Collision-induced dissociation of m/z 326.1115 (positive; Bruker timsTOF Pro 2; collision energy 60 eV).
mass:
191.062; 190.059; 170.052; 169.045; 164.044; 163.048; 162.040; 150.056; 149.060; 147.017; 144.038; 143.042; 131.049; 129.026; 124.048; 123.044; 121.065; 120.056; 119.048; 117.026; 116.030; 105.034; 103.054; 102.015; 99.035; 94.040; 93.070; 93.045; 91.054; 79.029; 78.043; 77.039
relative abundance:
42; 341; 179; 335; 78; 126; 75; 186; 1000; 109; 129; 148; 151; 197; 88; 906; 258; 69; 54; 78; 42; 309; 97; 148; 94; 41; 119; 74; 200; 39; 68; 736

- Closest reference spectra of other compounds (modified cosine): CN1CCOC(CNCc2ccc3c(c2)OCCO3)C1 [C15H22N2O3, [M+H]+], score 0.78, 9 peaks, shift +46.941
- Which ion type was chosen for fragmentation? [M+H]+
- Formula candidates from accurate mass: C16H18F2NO2P (-0.3 ppm), C11H20ClN3O6 (+0.5 ppm), C15H14F3N3O2 (+1.3 ppm); 60 CHNOPSFCl formulas within 10 ppm
- Provide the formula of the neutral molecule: C15H14F3N3O2
- What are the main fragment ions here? 149.060 C9H9O2+; 123.044 C7H7O2+; 77.039 C6H5+
- Suggested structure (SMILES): CN(Cc1ccc2c(c1)OCCO2)c1nccc(C(F)(F)F)n1
